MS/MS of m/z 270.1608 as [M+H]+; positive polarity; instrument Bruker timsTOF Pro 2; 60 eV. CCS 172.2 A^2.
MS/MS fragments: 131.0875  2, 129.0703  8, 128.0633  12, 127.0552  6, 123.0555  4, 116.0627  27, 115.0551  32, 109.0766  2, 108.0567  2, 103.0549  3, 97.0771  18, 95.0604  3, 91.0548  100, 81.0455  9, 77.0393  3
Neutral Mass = 269.1528
Fragments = 129.0703 C10H9+; 128.0633 C10H8+; 127.0552 C10H7+; 116.0627 C9H8+; 115.0551 C9H7+; 97.0771 C5H9N2+; 91.0548 C7H7+; 81.0455 C4H5N2+
Formula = C16H19N3O
Smiles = n1(C)nc(C)cc1C(=O)NCC1CC1c1ccccc1
Name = 1,3-dimethyl-N-{[(1R,2R)-2-phenylcyclopropyl]methyl}-1H-pyrazole-5-carboxamide
